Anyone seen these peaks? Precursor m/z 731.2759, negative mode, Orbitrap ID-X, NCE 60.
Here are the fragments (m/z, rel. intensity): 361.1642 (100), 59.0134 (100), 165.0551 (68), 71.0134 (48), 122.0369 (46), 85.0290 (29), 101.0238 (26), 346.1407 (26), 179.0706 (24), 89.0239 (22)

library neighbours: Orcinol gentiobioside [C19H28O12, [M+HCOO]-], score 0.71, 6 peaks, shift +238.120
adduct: [M+HCOO]-
formula: C32H46O16
precursor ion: C33H47O18-
diagnostic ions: 59.0134 = acetate or sugar cross-ring ion
rdbe: 10
groups: phenol, alcohol, methoxy, glycoside, benzene ring
name: Secoisolariciresinol diglucoside
smiles: COc1cc(CC(COC2OC(CO)C(O)C(O)C2O)C(COC2OC(CO)C(O)C(O)C2O)Cc2ccc(O)c(OC)c2)ccc1O
reported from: Linum usitatissimum
